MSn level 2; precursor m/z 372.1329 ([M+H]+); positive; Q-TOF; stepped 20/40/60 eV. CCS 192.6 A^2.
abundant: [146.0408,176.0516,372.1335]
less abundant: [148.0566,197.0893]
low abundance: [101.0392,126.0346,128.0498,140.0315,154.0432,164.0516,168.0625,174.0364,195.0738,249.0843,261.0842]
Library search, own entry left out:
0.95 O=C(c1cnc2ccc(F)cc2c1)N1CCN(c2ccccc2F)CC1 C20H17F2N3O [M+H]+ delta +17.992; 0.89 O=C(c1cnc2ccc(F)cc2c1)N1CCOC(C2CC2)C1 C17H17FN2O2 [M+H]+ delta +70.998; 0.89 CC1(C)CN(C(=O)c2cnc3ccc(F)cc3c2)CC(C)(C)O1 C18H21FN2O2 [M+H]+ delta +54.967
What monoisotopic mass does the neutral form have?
371.1245
Molecular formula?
C20H16F3N3O
Assigned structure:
Fc1ccc(F)c(N2CCN(C(=O)c3cnc4ccc(F)cc4c3)CC2)c1
Identify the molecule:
3-[4-(2,5-difluorophenyl)piperazine-1-carbonyl]-6-fluoroquinoline
